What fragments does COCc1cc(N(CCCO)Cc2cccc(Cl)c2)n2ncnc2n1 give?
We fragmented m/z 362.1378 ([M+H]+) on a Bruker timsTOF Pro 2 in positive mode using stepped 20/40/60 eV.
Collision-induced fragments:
**HIGH, above 30% of base peak** 362.1386 125.0163
**MID, 5-30%** 154.0876
**LOW, below 5%** 192.0891 89.0391 330.1124 277.0854 99.0004 206.1048 193.0966
